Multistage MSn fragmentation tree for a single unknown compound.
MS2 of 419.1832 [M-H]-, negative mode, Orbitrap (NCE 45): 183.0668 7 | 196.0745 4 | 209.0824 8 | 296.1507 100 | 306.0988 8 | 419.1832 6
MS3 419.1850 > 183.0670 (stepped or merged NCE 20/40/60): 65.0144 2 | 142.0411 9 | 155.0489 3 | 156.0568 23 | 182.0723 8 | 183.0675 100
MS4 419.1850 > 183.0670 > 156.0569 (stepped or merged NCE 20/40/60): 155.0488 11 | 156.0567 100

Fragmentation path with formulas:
C22H23N6O3- -(C12H16N2O3)-> C10H7N4- -(CHN)-> C9H6N3-
{"formula": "C22H24N6O3", "smiles": "n1(CCN2CCOCC2)c(N)c(C(=O)NCc2ccco2)c2nc3ccccc3nc21"}
